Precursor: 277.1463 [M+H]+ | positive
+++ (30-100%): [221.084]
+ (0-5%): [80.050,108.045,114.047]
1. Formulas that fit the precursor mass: C14H17FN4O (+1.4 ppm), C13H24O4S (-1.8 ppm), C14H25FS2 (+3.1 ppm), C17H16N4 (+5.5 ppm), C13H21FO5 (+6.2 ppm); 16 CHNOPSFCl formulas within 10 ppm
2. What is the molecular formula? C14H17FN4O
3. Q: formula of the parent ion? C14H18FN4O+
4. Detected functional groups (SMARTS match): pyridine; pyrimidine; aryl fluoride
5. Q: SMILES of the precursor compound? CCC(C)Oc1cc(CNc2ncc(F)cn2)ccn1
6. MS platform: Bruker timsTOF Pro 2
7. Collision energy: 20 eV
8. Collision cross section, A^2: 163.8
